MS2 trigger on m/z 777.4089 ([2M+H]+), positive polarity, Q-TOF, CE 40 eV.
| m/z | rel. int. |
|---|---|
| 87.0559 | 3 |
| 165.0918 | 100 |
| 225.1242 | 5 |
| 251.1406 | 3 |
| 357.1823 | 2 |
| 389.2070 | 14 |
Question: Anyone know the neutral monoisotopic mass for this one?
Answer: 388.1998
Question: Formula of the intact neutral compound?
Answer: C21H28N2O5
Question: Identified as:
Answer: 1,3-bis[1-(3,4-dimethoxyphenyl)ethyl]urea
Question: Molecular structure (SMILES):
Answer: COc1ccc(C(C)NC(=O)NC(C)c2ccc(OC)c(OC)c2)cc1OC
